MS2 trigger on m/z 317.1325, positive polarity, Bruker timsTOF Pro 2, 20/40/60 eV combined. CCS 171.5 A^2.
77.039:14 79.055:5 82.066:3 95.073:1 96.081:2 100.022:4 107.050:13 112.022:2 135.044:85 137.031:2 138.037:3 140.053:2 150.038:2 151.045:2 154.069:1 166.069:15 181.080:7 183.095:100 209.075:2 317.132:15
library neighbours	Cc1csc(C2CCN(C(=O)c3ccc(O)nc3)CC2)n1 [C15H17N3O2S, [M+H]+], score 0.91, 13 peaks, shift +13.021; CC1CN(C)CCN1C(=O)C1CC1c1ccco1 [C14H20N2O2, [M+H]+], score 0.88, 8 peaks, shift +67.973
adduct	[M+H]+
formula	C17H20N2O2S
fragments	183.095 C9H15N2S+; 166.069 C9H12NS+; 135.044 C8H7O2+; 107.050 C7H7O+; 77.039 C6H5+
smiles	Cc1ccc(C(=O)N2CCC(c3ncc(C)s3)CC2)c(O)c1
